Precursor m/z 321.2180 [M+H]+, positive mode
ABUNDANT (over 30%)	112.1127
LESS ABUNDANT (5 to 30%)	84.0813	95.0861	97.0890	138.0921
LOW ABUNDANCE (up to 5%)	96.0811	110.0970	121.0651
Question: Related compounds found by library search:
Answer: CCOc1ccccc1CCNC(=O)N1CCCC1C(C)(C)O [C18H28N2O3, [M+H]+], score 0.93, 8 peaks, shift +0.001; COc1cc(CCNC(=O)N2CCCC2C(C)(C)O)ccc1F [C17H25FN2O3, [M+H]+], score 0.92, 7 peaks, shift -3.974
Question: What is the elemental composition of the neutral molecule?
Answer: C18H28N2O3
Question: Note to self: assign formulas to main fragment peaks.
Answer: 138.0921 C8H12NO+; 112.1127 C7H14N+; 84.0813 C5H10N+
Question: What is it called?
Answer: N-[2-(3-ethoxyphenyl)ethyl]-2-(2-hydroxypropan-2-yl)pyrrolidine-1-carboxamide
Question: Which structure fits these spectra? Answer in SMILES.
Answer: CCOc1cccc(CCNC(=O)N2CCCC2C(C)(C)O)c1
Question: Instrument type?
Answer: Bruker timsTOF Pro 2
Question: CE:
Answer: 40 eV
Question: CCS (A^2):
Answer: 174.2
